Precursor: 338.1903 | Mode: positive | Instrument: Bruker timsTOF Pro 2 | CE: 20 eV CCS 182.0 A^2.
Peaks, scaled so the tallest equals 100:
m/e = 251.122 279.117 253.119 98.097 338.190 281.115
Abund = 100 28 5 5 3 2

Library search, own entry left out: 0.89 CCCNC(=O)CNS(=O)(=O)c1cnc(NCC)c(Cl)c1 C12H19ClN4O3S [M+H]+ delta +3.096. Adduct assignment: [M+H]+. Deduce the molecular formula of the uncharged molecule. C17H27N3O2S. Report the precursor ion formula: C17H28N3O2S+. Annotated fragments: 279.117 C14H19N2O2S+; 251.122 C13H19N2OS+; 98.097 C6H12N+. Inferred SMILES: CCCNC(=O)C1(NC(=O)Cc2csc(CC)n2)CCCCC1.
